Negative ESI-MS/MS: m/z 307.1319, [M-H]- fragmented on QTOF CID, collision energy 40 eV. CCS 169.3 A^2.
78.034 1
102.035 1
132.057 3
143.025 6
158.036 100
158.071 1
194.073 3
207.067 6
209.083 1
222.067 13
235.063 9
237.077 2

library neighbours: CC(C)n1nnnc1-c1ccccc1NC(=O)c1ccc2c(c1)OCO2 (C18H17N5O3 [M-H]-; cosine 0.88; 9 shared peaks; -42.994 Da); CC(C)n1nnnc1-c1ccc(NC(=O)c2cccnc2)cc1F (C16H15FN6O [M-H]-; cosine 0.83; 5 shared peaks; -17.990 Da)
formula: C16H16N6O
rdbe: 12
smiles: CC(C)n1nnnc1-c1ccccc1NC(=O)c1ccncc1
